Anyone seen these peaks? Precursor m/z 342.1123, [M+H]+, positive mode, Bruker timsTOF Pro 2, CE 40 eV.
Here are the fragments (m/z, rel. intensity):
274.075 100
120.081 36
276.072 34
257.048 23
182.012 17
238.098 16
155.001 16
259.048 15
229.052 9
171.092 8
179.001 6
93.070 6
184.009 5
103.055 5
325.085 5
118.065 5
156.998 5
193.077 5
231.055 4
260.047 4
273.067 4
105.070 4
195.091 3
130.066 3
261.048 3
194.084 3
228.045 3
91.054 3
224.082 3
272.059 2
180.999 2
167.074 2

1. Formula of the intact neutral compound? C17H16ClN5O
2. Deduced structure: NC(=O)c1cnc(NCc2cccc(Cn3ccnc3)c2)c(Cl)c1
